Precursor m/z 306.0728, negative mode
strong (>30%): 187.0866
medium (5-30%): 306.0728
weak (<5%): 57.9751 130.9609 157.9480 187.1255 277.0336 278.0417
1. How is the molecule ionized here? [M-H]-
2. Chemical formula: C14H17N3OS2
3. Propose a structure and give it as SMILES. CCSc1nnc(NC(=O)C(CC)c2ccccc2)s1
4. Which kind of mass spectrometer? Orbitrap ID-X
5. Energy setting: NCE 30%
